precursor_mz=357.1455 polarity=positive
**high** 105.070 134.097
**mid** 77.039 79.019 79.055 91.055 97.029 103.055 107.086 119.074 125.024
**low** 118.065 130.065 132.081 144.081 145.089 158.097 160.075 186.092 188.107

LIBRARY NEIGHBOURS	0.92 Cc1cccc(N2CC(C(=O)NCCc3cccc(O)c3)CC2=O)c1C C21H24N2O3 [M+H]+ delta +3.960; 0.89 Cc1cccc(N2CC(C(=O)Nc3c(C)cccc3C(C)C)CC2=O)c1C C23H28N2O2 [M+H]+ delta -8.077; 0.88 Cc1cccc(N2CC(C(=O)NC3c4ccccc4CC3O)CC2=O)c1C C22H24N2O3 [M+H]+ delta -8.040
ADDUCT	[M+H]+
NEUTRAL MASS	356.1372
CANDIDATE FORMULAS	C13H26Cl2N4O3 (+0.1 ppm), C16H27ClF2O2S (-1.7 ppm), C19H20N2O5 (+2.8 ppm), C24H20O3 (-8.5 ppm); 78 CHNOPSFCl formulas within 10 ppm
FORMULA	C19H20N2O5
FRAGMENTS	134.097 C9H12N+, 125.024 C6H5O3+, 105.070 C8H9+, 79.019 C5H3O+, 77.039 C6H5+
DIAGNOSTIC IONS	77.039 = phenyl
SMILES	Cc1cccc(N2CC(C(=O)NCc3ccc(C(=O)O)o3)CC2=O)c1C
INSTRUMENT	Bruker timsTOF Pro 2
COLLISION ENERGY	60 eV
CCS	178.0
